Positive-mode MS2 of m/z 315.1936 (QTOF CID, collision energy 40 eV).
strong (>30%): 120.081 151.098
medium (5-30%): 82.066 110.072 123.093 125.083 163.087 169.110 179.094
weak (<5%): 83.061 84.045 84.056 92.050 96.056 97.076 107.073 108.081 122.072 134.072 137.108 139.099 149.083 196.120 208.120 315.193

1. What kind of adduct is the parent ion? [M+H]+
2. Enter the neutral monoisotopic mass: 314.1855
3. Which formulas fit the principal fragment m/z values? 151.098 C7H11N4+; 120.081 C8H10N+; 110.072 C5H8N3+
4. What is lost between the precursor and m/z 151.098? C9H12N2O
5. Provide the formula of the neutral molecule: C16H22N6O
6. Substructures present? amide; tertiary amine; pyridine
7. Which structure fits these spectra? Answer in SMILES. Cc1ccc(CCNC(=O)C2Cn3c(C)nnc3CN2C)nc1
